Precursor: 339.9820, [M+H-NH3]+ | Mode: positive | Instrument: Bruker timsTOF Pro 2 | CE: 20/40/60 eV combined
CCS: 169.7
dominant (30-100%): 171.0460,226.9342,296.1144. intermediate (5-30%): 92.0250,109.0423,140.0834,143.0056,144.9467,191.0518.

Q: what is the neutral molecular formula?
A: C13H13BrN2O5
Q: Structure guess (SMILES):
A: NC(=O)C1COCCN1C(=O)c1cc(Br)c2c(c1)OCO2
